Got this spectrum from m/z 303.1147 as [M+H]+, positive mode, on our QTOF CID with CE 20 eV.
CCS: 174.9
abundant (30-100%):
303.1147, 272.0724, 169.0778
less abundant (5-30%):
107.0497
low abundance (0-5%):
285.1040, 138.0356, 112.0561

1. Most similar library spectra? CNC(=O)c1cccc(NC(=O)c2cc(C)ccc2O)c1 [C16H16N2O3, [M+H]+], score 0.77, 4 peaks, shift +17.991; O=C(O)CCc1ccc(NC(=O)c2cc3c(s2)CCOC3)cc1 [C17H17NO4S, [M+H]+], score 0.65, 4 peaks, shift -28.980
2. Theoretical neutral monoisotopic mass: 302.1067
3. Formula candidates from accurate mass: C11H19ClN6S (-2.1 ppm), C16H15FN2O3 (+2.5 ppm), C13H20Cl2N4 (+3.1 ppm), C12H21ClF2O4 (-7.3 ppm); 50 CHNOPSFCl formulas within 10 ppm
4. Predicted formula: C16H15FN2O3
5. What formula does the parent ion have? C16H16FN2O3+
6. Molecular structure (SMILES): CNC(=O)c1cc(NC(=O)Cc2cccc(O)c2)ccc1F
